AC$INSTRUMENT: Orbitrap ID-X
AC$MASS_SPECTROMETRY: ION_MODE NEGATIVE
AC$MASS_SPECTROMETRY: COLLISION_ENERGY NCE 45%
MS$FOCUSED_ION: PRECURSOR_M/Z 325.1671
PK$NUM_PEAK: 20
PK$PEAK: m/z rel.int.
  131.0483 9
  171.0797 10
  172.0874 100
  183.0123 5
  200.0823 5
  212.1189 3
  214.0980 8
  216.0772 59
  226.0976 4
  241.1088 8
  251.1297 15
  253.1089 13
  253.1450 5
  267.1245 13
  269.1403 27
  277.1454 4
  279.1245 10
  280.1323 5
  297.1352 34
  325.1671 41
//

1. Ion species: [M-H]-
2. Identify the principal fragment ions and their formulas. 297.1352 C16H17N4O2-, 216.0772 C11H10N3O2-, 172.0874 C10H10N3-
3. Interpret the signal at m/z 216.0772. C11H10N3O2-
4. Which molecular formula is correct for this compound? C18H22N4O2
5. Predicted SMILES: O=C(c1ccnc2nc(CC3CC3)[nH]c12)N1CCOCC12CCC2
